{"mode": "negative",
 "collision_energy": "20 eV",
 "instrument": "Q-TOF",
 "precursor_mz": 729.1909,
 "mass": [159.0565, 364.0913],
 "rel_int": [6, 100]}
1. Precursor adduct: [2M-H]-
2. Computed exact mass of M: 365.0987
3. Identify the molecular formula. C17H14F3N3O3
4. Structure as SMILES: CC(NC(=O)c1ccc(OC(F)(F)F)cc1)c1ccc2[nH]c(=O)[nH]c2c1
